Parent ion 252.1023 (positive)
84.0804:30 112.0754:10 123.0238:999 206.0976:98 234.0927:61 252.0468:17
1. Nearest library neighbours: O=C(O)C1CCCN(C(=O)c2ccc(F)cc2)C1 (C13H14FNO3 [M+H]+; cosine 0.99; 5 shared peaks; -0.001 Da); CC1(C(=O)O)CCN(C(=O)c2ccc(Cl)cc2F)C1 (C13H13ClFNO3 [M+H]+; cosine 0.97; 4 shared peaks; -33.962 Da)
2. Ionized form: [M+H]+
3. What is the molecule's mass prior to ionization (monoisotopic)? 251.0958
4. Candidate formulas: C8H15ClFN5O (+0.4 ppm), C11H16F3NS (-2.1 ppm), C8H14F5NO2 (+2.2 ppm), C13H14FNO3 (-3.0 ppm); 11 CHNOPSFCl formulas within 5 ppm
5. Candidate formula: C13H14FNO3
6. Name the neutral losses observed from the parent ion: H2O (water) to 234.0927; CH2O2 (formic acid (or H2O + CO)) to 206.0976
7. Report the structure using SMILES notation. O=C(O)C1CCCN(C(=O)c2ccccc2F)C1
8. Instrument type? Orbitrap ID-X
9. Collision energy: NCE 30
